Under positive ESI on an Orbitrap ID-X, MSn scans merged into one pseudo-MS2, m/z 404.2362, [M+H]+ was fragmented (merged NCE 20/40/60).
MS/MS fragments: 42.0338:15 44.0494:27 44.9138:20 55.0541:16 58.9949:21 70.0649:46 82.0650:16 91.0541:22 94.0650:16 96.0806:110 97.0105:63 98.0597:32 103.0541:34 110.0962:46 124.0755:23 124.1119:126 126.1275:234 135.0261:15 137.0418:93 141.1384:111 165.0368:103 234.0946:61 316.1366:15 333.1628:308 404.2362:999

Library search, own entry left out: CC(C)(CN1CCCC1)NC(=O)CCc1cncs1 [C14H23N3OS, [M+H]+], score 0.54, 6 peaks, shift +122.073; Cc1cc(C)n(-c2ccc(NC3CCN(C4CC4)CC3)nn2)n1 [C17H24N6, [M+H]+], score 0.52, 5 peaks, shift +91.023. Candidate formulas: C22H33N3O2S (-1.1 ppm), C13H35FN7O2PS (-1.3 ppm), C22H30F5N (-2.3 ppm); 33 CHNOPSFCl formulas within 5 ppm. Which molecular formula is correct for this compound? C22H33N3O2S. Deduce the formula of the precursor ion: C22H34N3O2S+. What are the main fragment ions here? 333.1628 C18H25N2O2S+, 141.1384 C8H17N2+, 126.1275 C8H16N+, 124.1119 C8H14N+, 96.0806 C6H10N+. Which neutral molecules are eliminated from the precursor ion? C4H9N (pyrrolidine) to 333.1628. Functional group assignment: amide, tertiary amine, piperidine, pyrrolidine, thiophene. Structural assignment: CN1CCC(CCNC(=O)C2CCc3sc(C(=O)N4CCCC4)cc3C2)CC1.
